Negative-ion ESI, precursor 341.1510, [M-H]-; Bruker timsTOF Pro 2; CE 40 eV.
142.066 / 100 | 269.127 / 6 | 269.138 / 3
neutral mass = 342.1580
formula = C19H22N2O4
groups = carboxylic acid, amide, benzene ring, pyridine
smiles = C(CC(=O)O)N(C(=O)c1cc(C)nc2ccccc12)C1CCOCC1
name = 3-[1-(2-methylquinolin-4-yl)-N-(oxan-4-yl)formamido]propanoic acid
